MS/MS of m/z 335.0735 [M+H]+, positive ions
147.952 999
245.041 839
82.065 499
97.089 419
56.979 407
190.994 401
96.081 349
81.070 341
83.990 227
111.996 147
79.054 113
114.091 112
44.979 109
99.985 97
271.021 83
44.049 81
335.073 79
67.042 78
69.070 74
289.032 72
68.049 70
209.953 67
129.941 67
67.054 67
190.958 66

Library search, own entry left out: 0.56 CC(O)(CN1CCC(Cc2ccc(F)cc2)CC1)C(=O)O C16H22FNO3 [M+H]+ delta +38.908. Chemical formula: C12H18N2O5S2. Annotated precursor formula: C12H19N2O5S2+. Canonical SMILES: CCOCC1CCCN(S(=O)(=O)c2csnc2C(=O)O)C1. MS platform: Orbitrap ID-X, MSn scans merged into one pseudo-MS2. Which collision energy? NCE 20/30/40/60 merged.
